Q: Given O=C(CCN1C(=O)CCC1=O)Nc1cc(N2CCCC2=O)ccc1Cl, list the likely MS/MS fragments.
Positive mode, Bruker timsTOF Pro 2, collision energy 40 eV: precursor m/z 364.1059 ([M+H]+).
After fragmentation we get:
84.044: 5, 100.039: 4
112.040: 19, 126.055: 35
154.050: 75, 175.086: 3
176.095: 15, 193.053: 3
211.064: 100, 247.064: 4
CCS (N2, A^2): 177.0
